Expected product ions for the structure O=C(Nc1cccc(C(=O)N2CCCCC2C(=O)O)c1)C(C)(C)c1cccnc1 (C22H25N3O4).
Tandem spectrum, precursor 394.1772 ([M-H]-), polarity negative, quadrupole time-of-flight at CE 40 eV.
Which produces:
mz,intensity
120.082,71
201.104,95
210.092,12
211.124,21
227.083,19
229.099,86
265.098,40
273.089,78
280.145,20
348.172,100
350.189,34
394.178,32
